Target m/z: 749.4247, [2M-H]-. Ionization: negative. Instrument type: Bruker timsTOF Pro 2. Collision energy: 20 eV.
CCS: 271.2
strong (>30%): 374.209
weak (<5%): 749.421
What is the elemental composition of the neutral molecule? C20H29N3O4. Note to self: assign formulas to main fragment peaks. 374.209 C20H28N3O4-.
